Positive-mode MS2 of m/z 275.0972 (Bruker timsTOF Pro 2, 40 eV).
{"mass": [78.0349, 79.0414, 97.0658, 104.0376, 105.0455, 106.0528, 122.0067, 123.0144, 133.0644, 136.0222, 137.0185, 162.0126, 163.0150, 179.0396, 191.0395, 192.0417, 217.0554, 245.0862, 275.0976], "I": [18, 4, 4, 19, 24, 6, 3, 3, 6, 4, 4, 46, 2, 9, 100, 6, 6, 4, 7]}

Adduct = [M+H]+
Precursor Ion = C13H15N4OS+
Fragments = 191.0395 C8H7N4S+; 162.0126 C7H4N3S+; 78.0349 C5H4N+
Formula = C13H14N4OS
Smiles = c1ccc(-c2nnc(N3CC4(CCOC4)C3)s2)nc1
